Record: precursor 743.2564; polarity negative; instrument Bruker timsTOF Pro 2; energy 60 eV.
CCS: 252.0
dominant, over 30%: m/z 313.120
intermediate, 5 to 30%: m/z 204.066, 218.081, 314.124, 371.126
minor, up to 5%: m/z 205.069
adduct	[2M-H]-
neutral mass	372.1321
formula	C19H20N2O6
groups	carboxylic acid, amide, lactam, benzene ring, furan
smiles	c1(CNC(=O)C2CC(=O)N(Cc3ccco3)C2)cccc(OCC(=O)O)c1
